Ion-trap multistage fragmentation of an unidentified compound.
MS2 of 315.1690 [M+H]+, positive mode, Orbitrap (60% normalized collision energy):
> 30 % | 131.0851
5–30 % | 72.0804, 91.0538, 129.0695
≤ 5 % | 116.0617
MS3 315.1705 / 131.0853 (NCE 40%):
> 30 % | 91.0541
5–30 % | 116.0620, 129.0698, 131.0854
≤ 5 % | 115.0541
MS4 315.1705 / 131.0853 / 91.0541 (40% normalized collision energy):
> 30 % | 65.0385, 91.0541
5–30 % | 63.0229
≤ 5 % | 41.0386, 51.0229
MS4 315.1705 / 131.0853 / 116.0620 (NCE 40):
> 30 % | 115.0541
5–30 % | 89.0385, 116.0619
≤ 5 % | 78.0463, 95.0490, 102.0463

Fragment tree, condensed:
C18H23N2O3+, minus C8H12N2O3 gives C10H11+, minus C3H4 gives C7H7+
C18H23N2O3+, minus C8H12N2O3 gives C10H11+, minus CH3 gives C9H8+
{"formula": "C18H22N2O3", "smiles": "c1oc(CN(CCC)C2CCc3ccccc3C2)nc1C(=O)O"}
